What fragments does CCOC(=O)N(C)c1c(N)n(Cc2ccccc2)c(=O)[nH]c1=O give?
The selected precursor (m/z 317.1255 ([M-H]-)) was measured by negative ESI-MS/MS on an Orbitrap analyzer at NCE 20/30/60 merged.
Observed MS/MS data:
41.998 22 CNO-
123.007 13 C4HN3O2-
138.030 9 C5H4N3O2-
165.005 8
180.028 55 C6H4N4O3-
271.082 100 C13H11N4O3-
317.124 60 C15H17N4O4-
